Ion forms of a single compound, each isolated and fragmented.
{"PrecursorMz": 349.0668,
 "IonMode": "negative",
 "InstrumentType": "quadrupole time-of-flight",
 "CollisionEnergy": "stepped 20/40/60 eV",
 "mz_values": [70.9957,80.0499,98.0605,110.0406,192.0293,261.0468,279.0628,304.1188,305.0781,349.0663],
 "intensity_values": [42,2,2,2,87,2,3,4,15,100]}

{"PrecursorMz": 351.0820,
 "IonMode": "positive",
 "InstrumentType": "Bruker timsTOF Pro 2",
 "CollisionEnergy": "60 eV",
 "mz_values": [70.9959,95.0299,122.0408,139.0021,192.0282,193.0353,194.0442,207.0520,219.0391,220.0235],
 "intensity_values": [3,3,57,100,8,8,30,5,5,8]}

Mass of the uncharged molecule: 350.0741 from 349.0668 as [M-H]-; 350.0747 from 351.0820 as [M+H]+.
Formula: C16H15FN2O4S. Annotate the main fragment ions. from the [M-H]- precursor, 305.0781 C15H14FN2O2S-; 279.0628 C13H12FN2O2S-; 192.0293 C10H7FNS-. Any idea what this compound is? 4-[2-(4-fluorophenyl)-4-methyl-1,3-thiazole-5-carbonyl]morpholine-2-carboxylic acid. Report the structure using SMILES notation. Cc1nc(-c2ccc(F)cc2)sc1C(=O)N1CCOC(C(=O)O)C1.
